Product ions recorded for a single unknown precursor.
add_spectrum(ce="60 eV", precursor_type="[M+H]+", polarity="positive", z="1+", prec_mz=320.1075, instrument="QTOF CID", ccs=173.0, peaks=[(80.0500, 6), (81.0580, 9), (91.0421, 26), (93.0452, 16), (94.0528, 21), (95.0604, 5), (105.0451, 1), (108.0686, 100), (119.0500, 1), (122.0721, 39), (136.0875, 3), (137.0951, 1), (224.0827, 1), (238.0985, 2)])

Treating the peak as [M+H]+ leaves a neutral of 320.1075 - 1.0073 = 319.1002 Da.
62 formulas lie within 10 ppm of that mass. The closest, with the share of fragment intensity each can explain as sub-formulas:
C15H15ClFN5 +0.7 ppm, 100%
C10H12F3N7O2 -0.7 ppm, 100%
C13H11F2N7O +2.8 ppm, 100%
C15H17N3O3S +3.6 ppm, 100%
No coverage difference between C15H17N3O3S and C15H15ClFN5 was observed; formula = C15H17N3O3S (+3.6 ppm, RDBE 9).
Fragment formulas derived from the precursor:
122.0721 C6H8N3+, loss of C9H10O3S
108.0686 C6H8N2+, loss of C9H10NO3S
95.0604 C5H7N2+, loss of C10H11NO3S
94.0528 C5H6N2+, loss of C10H12NO3S
93.0452 C5H5N2+, loss of C10H13NO3S
91.0421 C6H5N+, loss of C9H13N2O3S
80.0500 C5H6N+, loss of C10H12N2O3S
Annotated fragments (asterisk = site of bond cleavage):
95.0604 *Nc1cccc(*)n1
94.0528 *Nc1cccc(*)n1
93.0452 *Nc1cccc(*)n1
80.0500 *c1cccc(*)n1
The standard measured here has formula C15H17N3O3S and structure CN(C)c1cccc(NS(=O)(=O)c2ccc3c(c2)CCO3)n1.
